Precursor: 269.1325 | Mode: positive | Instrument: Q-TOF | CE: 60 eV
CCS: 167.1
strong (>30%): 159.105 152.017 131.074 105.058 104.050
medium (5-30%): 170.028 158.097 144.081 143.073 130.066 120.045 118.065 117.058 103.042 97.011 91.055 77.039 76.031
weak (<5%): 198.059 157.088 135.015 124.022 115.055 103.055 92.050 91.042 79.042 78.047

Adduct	[M+H]+
Candidate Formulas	C13H20N2O2S (+2.5 ppm), C8H15F3N6O (-2.7 ppm), C11H25O3PS (-3.7 ppm), C8H21ClN6S (+5.7 ppm), C15H18F2O2 (-8.4 ppm); 18 CHNOPSFCl formulas within 10 ppm
Formula	C13H20N2O2S
Diagnostic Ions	77.039 = phenyl
Smiles	CCS(=O)(=O)c1ccc(N2CCC(N)CC2)cc1
Name	1-[4-(ethanesulfonyl)phenyl]piperidin-4-amine
